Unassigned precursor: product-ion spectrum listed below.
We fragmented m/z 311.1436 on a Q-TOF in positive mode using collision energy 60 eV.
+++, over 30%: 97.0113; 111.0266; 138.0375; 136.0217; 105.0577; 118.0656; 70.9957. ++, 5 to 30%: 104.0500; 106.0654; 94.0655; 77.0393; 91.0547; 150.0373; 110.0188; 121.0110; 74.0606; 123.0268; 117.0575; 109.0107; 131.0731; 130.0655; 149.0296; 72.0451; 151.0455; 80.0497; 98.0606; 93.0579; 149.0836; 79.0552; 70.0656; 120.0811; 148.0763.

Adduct [M+H]+ -> M = 311.1436 - 1.0073 = 310.1363 Da
Against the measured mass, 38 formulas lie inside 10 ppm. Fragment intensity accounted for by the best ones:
C15H22N2O3S +3.9 ppm, 90%
C13H19FN6S -4.1 ppm, 85%
C9H23N6O2PS +7.2 ppm, 66%
C10H20F2N6OS -7.8 ppm, 68%
C8H19FN8O2S +8.9 ppm, 71%
Consensus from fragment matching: C15H22N2O3S (+3.9 ppm error, RDBE 6).
Taking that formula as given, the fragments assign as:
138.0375 C7H8NS+, loss of C8H15NO3
136.0217 C7H6NS+, loss of C8H17NO3
111.0266 C6H7S+, loss of C9H16N2O3
106.0654 C7H8N+, loss of C8H15NO3S
105.0577 C7H7N+, loss of C8H16NO3S
97.0113 C5H5S+, loss of C10H18N2O3
94.0655 C6H8N+, loss of C9H15NO3S
Portions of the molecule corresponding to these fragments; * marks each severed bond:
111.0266 *CC(*)c1cccs1
97.0113 *C(*)c1cccs1
Record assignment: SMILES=O=C(CN1CCOC(c2cccs2)C1)NCC1CCCO1; formula=C15H22N2O3S
